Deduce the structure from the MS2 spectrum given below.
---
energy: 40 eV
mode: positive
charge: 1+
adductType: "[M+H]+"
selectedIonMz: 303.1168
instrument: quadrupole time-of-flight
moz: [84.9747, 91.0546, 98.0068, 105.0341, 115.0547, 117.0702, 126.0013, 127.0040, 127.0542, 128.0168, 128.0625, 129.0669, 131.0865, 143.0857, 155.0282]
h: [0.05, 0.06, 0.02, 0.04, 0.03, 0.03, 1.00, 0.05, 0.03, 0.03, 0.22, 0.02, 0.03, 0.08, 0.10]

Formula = C16H18N2O2S
Groups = amide, benzene ring
Smiles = Cc1nscc1C(=O)NCC1CCOC1c1ccccc1
Name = 3-methyl-N-{[(2S,3R)-2-phenyloxolan-3-yl]methyl}-1,2-thiazole-4-carboxamide
